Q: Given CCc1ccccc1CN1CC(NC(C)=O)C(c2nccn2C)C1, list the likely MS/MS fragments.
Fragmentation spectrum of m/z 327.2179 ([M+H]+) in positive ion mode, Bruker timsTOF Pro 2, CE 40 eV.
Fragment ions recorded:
* 119.0859[100]
* 121.0764[36]
* 91.0546[19]
* 117.0704[17]
* 239.1543[5]
* 148.0874[4]
* 103.0546[4]
* 104.0625[3]
* 268.1818[3]
* 180.1143[3]
* 109.0766[2]
